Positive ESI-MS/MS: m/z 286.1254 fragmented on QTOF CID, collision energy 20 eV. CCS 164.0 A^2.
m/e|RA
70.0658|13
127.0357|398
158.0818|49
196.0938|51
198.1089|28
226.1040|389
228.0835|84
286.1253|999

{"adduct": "[M+H]+", "formula": "C14H17F2NO3", "smiles": "COC(=O)C1CN(Cc2cccc(F)c2F)CC(C)O1"}
